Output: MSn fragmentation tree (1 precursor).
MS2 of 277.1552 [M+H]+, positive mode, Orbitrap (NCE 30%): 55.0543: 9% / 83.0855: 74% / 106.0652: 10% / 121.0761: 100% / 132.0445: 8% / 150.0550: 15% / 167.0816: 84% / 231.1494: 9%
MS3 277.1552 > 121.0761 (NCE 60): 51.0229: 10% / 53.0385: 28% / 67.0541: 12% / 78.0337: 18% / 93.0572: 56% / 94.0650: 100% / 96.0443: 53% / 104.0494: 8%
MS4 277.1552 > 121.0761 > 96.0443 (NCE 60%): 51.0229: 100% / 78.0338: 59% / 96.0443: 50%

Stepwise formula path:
C15H21N2O3+ -(C8H12O3)-> C7H9N2+
Composition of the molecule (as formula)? C15H20N2O3
In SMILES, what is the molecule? O=C(NC(Cc1ccccn1)C(=O)O)C1CCCCC1
Can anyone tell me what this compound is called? 2-(cyclohexylformamido)-3-(pyridin-2-yl)propanoic acid
